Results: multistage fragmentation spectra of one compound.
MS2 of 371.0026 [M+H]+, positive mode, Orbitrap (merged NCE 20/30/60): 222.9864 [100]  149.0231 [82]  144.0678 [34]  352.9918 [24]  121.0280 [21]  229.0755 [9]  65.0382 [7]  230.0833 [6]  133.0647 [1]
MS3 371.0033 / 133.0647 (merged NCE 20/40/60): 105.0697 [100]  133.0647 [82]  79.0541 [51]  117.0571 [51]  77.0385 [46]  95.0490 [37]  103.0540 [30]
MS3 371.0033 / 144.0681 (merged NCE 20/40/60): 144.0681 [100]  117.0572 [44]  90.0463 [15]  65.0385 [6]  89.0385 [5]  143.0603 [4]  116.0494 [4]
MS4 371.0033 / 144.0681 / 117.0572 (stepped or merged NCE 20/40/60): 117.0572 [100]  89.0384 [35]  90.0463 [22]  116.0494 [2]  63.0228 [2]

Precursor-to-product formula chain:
C17H12BrN2O3+, minus C8H4BrO3 gives C9H8N2+, minus CHN gives C8H7N+
Which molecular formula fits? C17H11BrN2O3. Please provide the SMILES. O=C(O)c1ccccc1C(=O)Nc1ccc(Br)c2cccnc12. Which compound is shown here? 2-[(5-bromoquinolin-8-yl)carbamoyl]benzoic acid.
